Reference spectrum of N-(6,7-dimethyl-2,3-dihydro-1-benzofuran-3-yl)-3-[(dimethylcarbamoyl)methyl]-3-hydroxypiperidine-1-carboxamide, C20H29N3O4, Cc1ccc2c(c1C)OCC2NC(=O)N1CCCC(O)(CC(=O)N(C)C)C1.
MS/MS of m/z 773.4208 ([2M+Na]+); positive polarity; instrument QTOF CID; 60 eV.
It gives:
165.0645; 0.059 | 209.1262; 0.081 | 252.1322; 0.157 | 311.1371; 0.169 | 398.2052; 1.000
CCS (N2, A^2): 276.0
